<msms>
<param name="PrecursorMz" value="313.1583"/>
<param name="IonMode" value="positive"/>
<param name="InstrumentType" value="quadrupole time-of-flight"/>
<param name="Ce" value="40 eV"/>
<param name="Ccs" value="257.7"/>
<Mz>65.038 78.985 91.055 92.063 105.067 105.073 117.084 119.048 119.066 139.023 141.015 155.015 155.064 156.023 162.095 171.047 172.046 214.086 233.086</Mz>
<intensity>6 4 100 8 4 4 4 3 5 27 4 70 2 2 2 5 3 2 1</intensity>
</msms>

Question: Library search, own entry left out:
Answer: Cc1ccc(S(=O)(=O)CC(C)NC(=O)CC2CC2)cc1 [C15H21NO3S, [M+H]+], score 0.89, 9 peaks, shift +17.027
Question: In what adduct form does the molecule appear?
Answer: [M+H]+
Question: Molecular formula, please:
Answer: C15H24N2O3S
Question: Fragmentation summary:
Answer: 139.023 C7H7OS+, 92.063 C7H8+, 91.055 C7H7+, 78.985 CH3O2S+
Question: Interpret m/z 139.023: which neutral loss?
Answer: C8H18N2O2
Question: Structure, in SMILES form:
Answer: Cc1ccc(S(=O)(=O)CC(C)NC(=O)NC(C)(C)C)cc1
